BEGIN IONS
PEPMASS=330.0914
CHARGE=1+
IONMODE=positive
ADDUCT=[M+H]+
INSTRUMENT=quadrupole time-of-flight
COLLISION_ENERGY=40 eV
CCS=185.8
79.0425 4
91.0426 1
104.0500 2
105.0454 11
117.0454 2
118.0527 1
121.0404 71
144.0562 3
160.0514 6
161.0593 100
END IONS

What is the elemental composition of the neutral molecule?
C16H15N3O3S
Identify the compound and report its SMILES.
Cc1ccc(C)c(S(=O)(=O)Nc2cc(-c3cccnc3)on2)c1
